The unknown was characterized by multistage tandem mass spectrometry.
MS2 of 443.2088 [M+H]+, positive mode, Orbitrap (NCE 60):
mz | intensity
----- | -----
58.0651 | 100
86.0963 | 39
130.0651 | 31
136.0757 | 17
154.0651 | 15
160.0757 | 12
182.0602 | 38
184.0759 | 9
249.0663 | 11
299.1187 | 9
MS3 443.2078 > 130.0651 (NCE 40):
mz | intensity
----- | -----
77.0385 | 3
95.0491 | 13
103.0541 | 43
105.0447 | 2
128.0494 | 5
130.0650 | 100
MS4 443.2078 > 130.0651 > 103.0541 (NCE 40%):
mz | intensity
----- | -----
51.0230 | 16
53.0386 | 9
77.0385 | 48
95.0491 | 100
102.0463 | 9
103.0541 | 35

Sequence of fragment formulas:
C26H27N4O3+ -(C17H19N3O3)-> C9H8N+ -(CHN)-> C8H7+
Which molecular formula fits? C26H26N4O3
Any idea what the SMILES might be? COc1ccc2c(c1)c(C1=C(c3c[nH]c4ccccc34)C(=O)NC1=O)cn2CCCN(C)C
